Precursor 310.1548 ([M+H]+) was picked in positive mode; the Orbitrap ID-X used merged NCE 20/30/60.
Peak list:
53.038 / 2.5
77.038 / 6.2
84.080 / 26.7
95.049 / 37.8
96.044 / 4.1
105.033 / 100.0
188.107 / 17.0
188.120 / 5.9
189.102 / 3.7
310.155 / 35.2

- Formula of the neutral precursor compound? C18H19N3O2
- Connectivity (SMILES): O=C(NC1CCCN(C(=O)c2ccccc2)C1)c1ccccn1
